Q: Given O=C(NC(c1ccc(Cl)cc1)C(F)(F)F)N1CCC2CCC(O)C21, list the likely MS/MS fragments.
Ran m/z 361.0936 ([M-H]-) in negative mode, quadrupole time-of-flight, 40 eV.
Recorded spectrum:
68.9960,11 [CF3-]; 124.0768,42 [C7H10NO-]; 134.0614,3 [C8H8NO-]; 135.9966,4
136.0772,30 [C8H10NO-]; 150.0118,8 [C8H5ClN-]; 182.0048,6; 192.0114,4
193.0179,37 [C9H6ClN2O-]; 205.0177,5; 209.9999,85 [C9H4ClFN2O-]; 213.9878,31 [C9H3ClF2NO-]
214.9964,4; 219.0329,5; 231.0333,6; 245.0487,41 [C13H10ClN2O-]
273.0438,100; 273.0811,10; 301.0752,16 [C16H14ClN2O2-]; 321.0809,10 [C16H15ClFN2O2-]
CCS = 179.6
